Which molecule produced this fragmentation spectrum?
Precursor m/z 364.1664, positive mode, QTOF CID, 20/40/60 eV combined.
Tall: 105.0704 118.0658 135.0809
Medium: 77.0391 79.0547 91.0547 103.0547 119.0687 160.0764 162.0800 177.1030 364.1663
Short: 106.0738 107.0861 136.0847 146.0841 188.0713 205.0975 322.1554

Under [M+H]+, neutral M equals 364.1664 - 1.0073 = 363.1591 Da.
My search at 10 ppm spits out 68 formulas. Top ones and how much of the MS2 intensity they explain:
C21H21N3O3 +2.3 ppm, 93%
C11H19F2N9O3 +3.4 ppm, 95%
C15H22N7O2P +5.1 ppm, 96%
Tied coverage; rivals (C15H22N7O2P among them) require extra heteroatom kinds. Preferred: C21H21N3O3, +2.3 ppm, RDBE 13.
Peak-by-peak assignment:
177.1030 C10H13N2O+, loss of C11H9NO2
160.0764 C10H10NO+, loss of C11H12N2O2
135.0809 C9H11O+, loss of C12H11N3O2
118.0658 C8H8N+, loss of C13H14N2O3
105.0704 C8H9+, loss of C13H13N3O3
91.0547 C7H7+, loss of C14H15N3O3; benzyl/tropylium
79.0547 C6H7+, loss of C15H15N3O3
Our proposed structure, COc1ccc(C)cc1Cc1noc(C2Cc3ccccc3N2C(C)=O)n1, matches the formula C21H21N3O3.
